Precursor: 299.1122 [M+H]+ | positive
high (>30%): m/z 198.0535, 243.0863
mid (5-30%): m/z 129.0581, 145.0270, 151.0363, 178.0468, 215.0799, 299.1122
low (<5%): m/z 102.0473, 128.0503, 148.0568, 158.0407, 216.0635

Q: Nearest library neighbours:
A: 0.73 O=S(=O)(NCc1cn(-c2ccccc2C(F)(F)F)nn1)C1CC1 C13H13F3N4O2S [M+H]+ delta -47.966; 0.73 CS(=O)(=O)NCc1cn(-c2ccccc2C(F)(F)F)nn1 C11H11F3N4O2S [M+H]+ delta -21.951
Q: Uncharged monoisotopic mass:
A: 298.1041
Q: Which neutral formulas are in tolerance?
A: C10H23ClN4S2 (-1.2 ppm), C13H13F3N4O (+2.6 ppm), C12H24Cl2N2S (+4.0 ppm), C13H21F3S2 (+4.2 ppm), C8H20ClN6O2P (-8.3 ppm); 38 CHNOPSFCl formulas within 10 ppm
Q: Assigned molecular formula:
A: C13H13F3N4O
Q: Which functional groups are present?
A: amide; benzene ring; trifluoromethyl
Q: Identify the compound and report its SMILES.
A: CCC(=O)NCc1cn(-c2cccc(C(F)(F)F)c2)nn1
Q: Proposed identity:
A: N-({1-[3-(trifluoromethyl)phenyl]-1H-1,2,3-triazol-4-yl}methyl)propanamide
Q: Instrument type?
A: Bruker timsTOF Pro 2
Q: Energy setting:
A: stepped 20/40/60 eV
Q: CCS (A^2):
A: 167.0
